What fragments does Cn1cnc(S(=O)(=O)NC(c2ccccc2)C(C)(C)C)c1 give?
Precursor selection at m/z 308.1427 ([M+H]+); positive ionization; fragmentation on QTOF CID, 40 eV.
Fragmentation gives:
    81.045=2 <C4H5N2+>
    82.053=4 <C4H6N2+>
    83.061=9 <C4H7N2+>
    91.055=5 <C7H7+>
    105.070=5
    162.034=100
